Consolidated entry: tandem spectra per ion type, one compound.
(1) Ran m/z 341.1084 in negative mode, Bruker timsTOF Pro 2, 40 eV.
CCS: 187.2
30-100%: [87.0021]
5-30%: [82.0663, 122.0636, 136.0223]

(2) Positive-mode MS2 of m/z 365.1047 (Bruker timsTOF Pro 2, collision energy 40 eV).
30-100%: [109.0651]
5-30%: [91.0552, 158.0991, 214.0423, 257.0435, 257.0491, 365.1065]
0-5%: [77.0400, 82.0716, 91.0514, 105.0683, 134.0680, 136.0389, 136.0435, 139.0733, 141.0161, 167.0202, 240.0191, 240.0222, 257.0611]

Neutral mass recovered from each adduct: 342.1157 from 341.1084 as [M-H]-, 342.1155 from 365.1047 as [M+Na]+.
Formula: C17H18N4O2S
Fragments: from the [M+Na]+ precursor, 136.0389 C7H6NO2+; 109.0651 C7H9O+; 91.0552 C7H7+
Smiles: Cc1ccc(C(C)NC(=O)NCc2nnc(-c3ccccc3)s2)o1
